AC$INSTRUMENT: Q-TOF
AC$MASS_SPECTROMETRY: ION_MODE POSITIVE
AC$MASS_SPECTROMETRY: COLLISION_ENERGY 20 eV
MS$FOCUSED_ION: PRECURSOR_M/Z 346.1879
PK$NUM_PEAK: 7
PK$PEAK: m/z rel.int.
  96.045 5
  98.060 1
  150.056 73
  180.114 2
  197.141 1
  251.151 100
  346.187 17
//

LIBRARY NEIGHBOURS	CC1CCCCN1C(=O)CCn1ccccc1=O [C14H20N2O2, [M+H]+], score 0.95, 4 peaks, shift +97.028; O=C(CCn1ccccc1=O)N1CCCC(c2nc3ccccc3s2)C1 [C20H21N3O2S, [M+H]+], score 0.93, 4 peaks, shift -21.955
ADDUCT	[M+H]+
NEUTRAL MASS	345.1801
CANDIDATE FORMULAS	C17H23N5O3 (+1.5 ppm), C14H24FN5O4 (-1.8 ppm), C14H29F2NO4S (+6.0 ppm), C17H26ClF2N3 (+6.6 ppm), C10H28FN7OS2 (+7.4 ppm); 37 CHNOPSFCl formulas within 10 ppm
FORMULA	C17H23N5O3
SMILES	CC(C)c1n[nH]c(C2CN(C(=O)CCn3ccccc3=O)CCO2)n1
NAME	1-(3-oxo-3-{2-[3-(propan-2-yl)-1H-1,2,4-triazol-5-yl]morpholin-4-yl}propyl)-1,2-dihydropyridin-2-one
